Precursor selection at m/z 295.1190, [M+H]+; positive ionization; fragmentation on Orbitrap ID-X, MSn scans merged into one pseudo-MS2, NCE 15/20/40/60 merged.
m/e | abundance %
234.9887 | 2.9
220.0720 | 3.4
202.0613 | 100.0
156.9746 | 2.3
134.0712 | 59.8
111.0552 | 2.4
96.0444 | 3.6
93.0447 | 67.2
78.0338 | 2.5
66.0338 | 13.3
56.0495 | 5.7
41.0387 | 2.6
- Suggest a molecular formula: C16H14N4O2
- Structure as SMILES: Cc1[nH]n(-c2ccccn2)c(=O)c1C(=O)Nc1ccccc1
- Known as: DMT1 blocker 1
